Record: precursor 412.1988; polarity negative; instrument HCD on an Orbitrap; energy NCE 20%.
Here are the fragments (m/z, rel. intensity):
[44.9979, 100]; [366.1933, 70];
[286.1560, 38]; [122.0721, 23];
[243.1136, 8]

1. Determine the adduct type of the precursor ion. [M+HCOO]-
2. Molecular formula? C20H25N5O2
3. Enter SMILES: O=C(NCc1ccc(C(=O)N2CCCCC2)cc1)N1CCn2cncc2C1
